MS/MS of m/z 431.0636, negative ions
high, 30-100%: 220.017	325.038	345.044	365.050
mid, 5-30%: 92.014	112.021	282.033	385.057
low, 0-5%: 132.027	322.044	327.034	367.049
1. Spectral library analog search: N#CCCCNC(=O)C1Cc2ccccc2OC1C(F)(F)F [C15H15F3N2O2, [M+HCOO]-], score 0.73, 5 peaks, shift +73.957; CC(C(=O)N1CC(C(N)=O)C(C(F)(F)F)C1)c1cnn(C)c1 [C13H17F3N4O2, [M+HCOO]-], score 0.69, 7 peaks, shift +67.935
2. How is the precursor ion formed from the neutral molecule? [M+HCOO]-
3. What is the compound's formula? C17H14ClF3N2O3
4. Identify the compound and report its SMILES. c1cc(-c2ccccc2Cl)oc1C(=O)N1CC(C(N)=O)C(C(F)(F)F)C1
5. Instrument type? Bruker timsTOF Pro 2
6. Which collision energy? 20/40/60 eV combined
7. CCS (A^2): 190.1
